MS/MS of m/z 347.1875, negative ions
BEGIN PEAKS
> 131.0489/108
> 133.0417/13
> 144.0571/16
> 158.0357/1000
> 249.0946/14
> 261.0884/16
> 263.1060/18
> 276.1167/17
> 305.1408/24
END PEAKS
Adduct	[M-H]-
Candidate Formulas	C21H24N4O (-0.7 ppm), C18H30F2O2S (+3.8 ppm), C21H29FOS (+7.1 ppm), C16H30FN2O3P (-8.7 ppm); 32 CHNOPSFCl formulas within 10 ppm
Formula	C21H24N4O
Precursor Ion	C21H23N4O-
Fragments	158.0357 C8H4N3O-; 131.0489 C9H7O-
Rdbe	12
Groups	amide, secondary amine, benzene ring, imidazole
Name	N-(1-propyl-1H-1,3-benzodiazol-2-yl)-2,3,4,5-tetrahydro-1H-3-benzazepine-7-carboxamide
Smiles	CCCn1c(NC(=O)c2ccc3c(c2)CCNCC3)nc2ccccc21
Instrument	Bruker timsTOF Pro 2
Collision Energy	60 eV
Ccs	195.7
